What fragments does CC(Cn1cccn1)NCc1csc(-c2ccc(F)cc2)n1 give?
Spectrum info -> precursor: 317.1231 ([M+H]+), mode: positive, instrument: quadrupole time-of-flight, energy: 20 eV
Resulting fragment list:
# peak_mz | norm. int.
192.029 | 100
220.060 | 3
249.086 | 88
260.066 | 25
317.123 | 66
